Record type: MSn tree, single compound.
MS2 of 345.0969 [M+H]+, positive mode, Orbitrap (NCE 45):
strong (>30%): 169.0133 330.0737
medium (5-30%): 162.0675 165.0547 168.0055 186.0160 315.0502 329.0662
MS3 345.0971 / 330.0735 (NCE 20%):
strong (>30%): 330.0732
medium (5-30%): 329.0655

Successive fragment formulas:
C18H17O7+, minus CH3 gives C17H14O7+
What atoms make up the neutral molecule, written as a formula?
C18H16O7
What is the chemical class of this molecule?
Flavonoids / O-methylated flavonoids
NP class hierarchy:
Shikimates and Phenylpropanoids; Flavonoids
Give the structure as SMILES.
COc1ccc(-c2cc(=O)c3c(O)c(OC)c(O)cc3o2)cc1OC
Known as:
Eupatilin
Where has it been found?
Chrysanthemum indicum, Artemisia argyi, Centaurea cuneifolia, Artemisia ludoviciana and 37 more
